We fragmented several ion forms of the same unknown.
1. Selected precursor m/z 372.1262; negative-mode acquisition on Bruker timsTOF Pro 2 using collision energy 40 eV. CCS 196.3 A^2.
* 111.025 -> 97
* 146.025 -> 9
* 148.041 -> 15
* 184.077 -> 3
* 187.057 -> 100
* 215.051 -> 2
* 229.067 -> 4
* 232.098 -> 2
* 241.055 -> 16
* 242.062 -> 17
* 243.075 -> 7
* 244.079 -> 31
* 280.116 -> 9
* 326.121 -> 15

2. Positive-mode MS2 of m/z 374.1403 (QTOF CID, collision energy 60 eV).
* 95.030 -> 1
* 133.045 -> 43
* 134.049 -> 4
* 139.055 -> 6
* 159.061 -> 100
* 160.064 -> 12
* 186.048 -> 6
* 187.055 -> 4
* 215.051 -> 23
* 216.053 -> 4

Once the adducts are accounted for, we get 373.1335 from 372.1262 as [M-H]-, 373.1330 from 374.1403 as [M+H]+.
Assigned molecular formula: C20H20FNO5
Base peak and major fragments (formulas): from the [M+H]+ precursor, 215.051 C13H8FO2+; 187.055 C12H8FO+; 186.048 C12H7FO+; 159.061 C11H8F+; 139.055 C11H7+
Predicted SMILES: O=C(O)CN(C(=O)c1ccc(Oc2cccc(F)c2)cc1)C1CCOCC1
